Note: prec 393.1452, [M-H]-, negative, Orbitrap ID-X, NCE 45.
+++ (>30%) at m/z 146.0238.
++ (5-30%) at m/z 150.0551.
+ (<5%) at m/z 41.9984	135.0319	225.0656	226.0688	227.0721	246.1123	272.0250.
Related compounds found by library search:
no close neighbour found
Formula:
C22H22N2O5
Top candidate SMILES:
COC(=O)c1ccc(NC(=O)CCCCCN2C(=O)c3ccccc3C2=O)cc1
